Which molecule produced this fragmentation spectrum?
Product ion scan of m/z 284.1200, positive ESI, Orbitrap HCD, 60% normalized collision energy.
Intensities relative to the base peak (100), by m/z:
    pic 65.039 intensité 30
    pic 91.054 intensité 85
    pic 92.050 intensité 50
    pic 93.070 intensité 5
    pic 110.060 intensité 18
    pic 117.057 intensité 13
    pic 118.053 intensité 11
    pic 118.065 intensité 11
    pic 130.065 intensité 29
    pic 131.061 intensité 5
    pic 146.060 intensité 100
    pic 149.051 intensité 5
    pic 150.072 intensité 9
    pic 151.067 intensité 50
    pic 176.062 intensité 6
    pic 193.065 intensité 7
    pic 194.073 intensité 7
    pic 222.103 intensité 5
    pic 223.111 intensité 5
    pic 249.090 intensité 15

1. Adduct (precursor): [M+H]+
2. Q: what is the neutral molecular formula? C16H14FN3O
3. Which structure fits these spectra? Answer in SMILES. Cc1ccccc1-n1c(CF)nc2ccc(N)cc2c1=O
4. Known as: afloqualone
